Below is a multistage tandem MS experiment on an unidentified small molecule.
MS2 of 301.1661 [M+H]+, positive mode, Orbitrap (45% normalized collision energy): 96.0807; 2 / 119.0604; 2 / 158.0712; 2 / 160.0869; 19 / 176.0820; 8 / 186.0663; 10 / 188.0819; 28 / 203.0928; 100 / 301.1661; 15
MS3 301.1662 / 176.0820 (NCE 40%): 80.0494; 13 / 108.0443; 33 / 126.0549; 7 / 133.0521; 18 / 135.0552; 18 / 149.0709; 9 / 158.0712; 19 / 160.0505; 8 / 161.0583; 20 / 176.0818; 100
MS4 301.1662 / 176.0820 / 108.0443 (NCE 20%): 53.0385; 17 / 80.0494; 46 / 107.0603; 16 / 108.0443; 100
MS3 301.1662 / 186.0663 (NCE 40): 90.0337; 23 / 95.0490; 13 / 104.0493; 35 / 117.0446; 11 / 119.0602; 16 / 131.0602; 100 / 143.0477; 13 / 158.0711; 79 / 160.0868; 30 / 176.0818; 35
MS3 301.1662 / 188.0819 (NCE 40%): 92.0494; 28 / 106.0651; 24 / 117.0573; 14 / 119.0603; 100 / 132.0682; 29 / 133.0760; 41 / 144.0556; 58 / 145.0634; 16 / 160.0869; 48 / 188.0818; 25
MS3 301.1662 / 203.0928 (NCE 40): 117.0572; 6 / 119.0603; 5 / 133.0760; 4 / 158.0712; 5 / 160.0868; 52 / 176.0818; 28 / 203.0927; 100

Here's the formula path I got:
C16H21N4O2+, minus C6H13NO gives C10H8N3O+
C16H21N4O2+, minus C6H11NO gives C10H10N3O+
C16H21N4O2+, minus C6H10O gives C10H11N4O+
FORMULA	C16H20N4O2
SMILES	Cn1cc(-c2cncc(C(=O)NC3CCC(O)CC3)c2)cn1
